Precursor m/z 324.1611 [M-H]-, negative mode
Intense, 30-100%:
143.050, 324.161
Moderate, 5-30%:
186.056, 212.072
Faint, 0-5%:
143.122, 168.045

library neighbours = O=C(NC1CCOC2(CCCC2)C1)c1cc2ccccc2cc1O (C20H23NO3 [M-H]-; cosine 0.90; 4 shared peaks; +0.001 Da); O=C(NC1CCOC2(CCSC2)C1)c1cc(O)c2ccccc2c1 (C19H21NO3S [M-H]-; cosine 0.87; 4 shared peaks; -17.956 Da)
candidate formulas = C20H23NO3 (+1.8 ppm), C12H27N3O5S (+3.8 ppm), C15H23F4NO2 (+5.8 ppm), C13H20FN7O2 (+6.5 ppm), C15H21F2N5O (-9.3 ppm); 29 CHNOPSFCl formulas within 10 ppm
formula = C20H23NO3
precursor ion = C20H22NO3-
smiles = c1ccc2ccc(C(=O)NC3CCOC4(CCCC4)C3)c(O)c2c1
name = 1-hydroxy-N-{6-oxaspiro[4.5]decan-9-yl}naphthalene-2-carboxamide
instrument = Bruker timsTOF Pro 2
collision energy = 40 eV
ccs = 184.7
